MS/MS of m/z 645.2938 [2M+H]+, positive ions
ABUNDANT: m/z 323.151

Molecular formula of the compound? C18H18N4O2
Which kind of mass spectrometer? Bruker timsTOF Pro 2
Energy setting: 20 eV
CCS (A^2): 243.0
